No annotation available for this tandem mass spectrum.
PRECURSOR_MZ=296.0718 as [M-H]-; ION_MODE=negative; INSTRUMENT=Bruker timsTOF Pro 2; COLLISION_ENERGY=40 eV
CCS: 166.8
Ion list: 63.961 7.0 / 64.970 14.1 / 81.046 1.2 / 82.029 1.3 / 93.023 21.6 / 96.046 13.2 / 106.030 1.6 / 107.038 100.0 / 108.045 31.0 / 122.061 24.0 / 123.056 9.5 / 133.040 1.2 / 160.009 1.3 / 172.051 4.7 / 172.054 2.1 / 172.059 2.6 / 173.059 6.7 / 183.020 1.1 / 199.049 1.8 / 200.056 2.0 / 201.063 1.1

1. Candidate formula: C12H15N3O4S
2. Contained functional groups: methoxy; sulfonamide; pyridine
3. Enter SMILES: c1cc(CNS(=O)(=O)c2c(C)noc2C)cc(OC)n1
4. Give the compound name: N-[(2-methoxypyridin-4-yl)methyl]-3,5-dimethyl-1,2-oxazole-4-sulfonamide
